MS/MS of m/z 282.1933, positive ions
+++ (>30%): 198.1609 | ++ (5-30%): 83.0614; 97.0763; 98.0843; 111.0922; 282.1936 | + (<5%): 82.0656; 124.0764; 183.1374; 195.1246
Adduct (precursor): [M+H]+. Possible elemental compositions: C13H23N5O2 (+3.0 ppm), C12H28ClN3O2 (-3.5 ppm), C12H27NO6 (+7.8 ppm), C8H21F2N9 (-9.9 ppm); 8 CHNOPSFCl formulas within 10 ppm. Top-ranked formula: C13H23N5O2. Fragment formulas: 198.1609 C10H20N3O+, 111.0922 C6H11N2+, 98.0843 C5H10N2+. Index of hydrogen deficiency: 5. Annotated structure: CCCNC(=O)CN1CCN(Cc2nnc(C)o2)CC1. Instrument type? Bruker timsTOF Pro 2. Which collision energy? 20/40/60 eV combined. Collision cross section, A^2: 172.2.
